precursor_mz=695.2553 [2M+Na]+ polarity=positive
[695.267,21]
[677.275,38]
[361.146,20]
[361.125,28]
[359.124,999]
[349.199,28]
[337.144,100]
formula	C17H16N6O2
instrument	Bruker timsTOF Pro 2
collision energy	20 eV
ccs	242.4
